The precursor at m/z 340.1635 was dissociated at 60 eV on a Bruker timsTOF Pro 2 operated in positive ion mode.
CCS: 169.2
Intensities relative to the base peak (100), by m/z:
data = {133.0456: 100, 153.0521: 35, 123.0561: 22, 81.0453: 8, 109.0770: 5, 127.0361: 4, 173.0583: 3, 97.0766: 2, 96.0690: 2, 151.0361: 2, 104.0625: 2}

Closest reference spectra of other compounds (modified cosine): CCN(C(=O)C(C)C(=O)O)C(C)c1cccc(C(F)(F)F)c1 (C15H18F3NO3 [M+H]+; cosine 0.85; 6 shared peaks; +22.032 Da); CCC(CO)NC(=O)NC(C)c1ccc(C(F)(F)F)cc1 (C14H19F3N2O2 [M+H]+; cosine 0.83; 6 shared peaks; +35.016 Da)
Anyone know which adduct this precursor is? [M+H]+
What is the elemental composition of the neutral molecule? C17H20F3N3O
Which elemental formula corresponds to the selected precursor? C17H21F3N3O+
Assign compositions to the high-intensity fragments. 173.0583 C9H8F3+; 123.0561 C6H7N2O+
For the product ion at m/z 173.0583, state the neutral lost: C8H13N3O
In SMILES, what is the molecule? CCN(CCc1ccc(C(F)(F)F)cc1)C(=O)c1cc(C)nn1C
